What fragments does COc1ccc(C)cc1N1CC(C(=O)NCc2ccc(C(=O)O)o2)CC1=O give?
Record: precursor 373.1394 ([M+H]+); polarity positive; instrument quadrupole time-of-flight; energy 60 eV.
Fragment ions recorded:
STRONG (above 30% of base peak)	134.0608, 135.0683
MEDIUM (5-30%)	107.0736, 125.0243, 150.0922
WEAK (below 5%)	79.0189, 91.0553, 97.0294, 105.0706, 106.0659, 107.0500, 117.0579, 120.0818, 122.0978
CCS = 183.6
